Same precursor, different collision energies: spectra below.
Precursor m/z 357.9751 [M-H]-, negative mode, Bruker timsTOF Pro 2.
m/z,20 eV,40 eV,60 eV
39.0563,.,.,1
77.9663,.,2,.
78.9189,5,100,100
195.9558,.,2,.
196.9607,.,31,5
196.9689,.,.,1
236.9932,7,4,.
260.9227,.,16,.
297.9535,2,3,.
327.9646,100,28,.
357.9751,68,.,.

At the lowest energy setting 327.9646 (C12H11BrNO3S-) is the base peak; at the highest, 78.9189 (Br-) is.
Q: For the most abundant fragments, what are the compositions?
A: 327.9646 C12H11BrNO3S-, 260.9227 C8H6BrO3S-, 196.9607 C8H6BrO-, 78.9189 Br-
Q: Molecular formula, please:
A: C13H14BrNO4S
Q: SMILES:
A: O=S(=O)(NC1C2COCC21)c1cc(Br)cc2c1OCC2
